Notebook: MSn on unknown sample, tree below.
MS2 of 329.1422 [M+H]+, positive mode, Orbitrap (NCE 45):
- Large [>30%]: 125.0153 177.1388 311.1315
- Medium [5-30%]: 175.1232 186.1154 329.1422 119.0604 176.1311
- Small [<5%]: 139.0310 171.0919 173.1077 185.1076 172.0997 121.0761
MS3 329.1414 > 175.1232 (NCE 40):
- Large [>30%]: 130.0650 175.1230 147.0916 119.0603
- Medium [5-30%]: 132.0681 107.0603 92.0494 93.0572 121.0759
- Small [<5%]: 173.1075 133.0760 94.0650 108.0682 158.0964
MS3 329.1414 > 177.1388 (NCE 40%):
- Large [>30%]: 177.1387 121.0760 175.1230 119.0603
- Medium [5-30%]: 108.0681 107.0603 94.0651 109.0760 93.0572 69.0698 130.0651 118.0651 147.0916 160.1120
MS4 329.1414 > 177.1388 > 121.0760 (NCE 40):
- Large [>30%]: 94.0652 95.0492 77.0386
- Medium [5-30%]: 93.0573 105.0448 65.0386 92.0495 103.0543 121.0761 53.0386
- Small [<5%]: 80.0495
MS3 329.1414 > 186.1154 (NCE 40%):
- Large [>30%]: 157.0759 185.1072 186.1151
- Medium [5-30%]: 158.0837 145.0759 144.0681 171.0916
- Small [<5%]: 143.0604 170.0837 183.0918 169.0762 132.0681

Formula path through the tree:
C19H22ClN2O+ -(C8H7ClO)-> C11H15N2+
C19H22ClN2O+ -(C8H5ClO)-> C11H17N2+ -(C4H8)-> C7H9N2+
C19H22ClN2O+ -(C7H8ClO)-> C12H14N2+
1. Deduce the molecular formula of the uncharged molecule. C19H21ClN2O
2. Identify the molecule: 2-(4-chlorophenyl)-N-(2-piperidin-1-ylphenyl)acetamide
3. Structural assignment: O=C(Cc1ccc(Cl)cc1)Nc1ccccc1N1CCCCC1
